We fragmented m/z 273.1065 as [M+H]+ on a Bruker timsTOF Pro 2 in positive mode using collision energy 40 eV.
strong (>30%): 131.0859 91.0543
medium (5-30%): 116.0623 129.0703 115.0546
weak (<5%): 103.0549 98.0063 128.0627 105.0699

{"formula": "C15H16N2OS", "smiles": "Cc1cccc(C2(C(=O)NCc3nccs3)CC2)c1"}
